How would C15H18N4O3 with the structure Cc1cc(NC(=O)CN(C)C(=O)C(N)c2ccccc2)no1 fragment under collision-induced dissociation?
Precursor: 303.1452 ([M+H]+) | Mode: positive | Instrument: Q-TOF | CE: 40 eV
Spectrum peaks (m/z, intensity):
106.065 (999), 160.076 (832), 99.055 (371), 79.055 (226), 187.087 (223), 132.081 (103), 117.057 (88), 91.055 (66), 131.073 (45), 72.045 (37), 170.093 (36), 130.066 (33)
CCS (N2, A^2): 173.9
